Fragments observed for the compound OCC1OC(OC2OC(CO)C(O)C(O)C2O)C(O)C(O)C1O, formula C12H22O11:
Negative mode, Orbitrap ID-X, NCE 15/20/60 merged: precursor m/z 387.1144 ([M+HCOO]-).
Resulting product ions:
341.1078 [999]; 59.0134 [349]; 387.1134 [189]; 179.0562 [133]; 71.0135 [117]; 44.9979 [113]; 89.0242 [103]; 101.0242 [48]; 119.0350 [37]; 113.0242 [29]; 85.0292 [25]; 161.0457 [23]
